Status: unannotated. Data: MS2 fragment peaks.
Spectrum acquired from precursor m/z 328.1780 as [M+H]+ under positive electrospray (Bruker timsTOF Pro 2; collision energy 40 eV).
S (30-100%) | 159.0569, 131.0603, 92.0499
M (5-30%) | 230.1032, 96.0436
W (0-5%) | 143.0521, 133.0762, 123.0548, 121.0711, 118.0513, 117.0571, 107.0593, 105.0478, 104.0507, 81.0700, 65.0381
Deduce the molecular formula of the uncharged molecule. C17H21N5O2. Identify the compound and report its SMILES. CC1(C2CC2)COCCN1C(=O)c1cn(Cc2ccccn2)nn1. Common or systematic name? 3-cyclopropyl-3-methyl-4-{1-[(pyridin-2-yl)methyl]-1H-1,2,3-triazole-4-carbonyl}morpholine.
